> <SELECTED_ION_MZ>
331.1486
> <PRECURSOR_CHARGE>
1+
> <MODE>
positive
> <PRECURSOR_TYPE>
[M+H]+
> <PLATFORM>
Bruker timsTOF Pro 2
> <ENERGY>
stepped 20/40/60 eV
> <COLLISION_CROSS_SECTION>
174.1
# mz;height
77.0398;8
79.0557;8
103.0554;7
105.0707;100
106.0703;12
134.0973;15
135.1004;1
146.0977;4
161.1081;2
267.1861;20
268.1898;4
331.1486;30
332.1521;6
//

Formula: C18H22N2O2S
Name: 1-(2-methylphenyl)-N-{[1-(pyridin-2-yl)cyclobutyl]methyl}methanesulfonamide
Smiles: Cc1ccccc1CS(=O)(=O)NCC1(c2ccccn2)CCC1
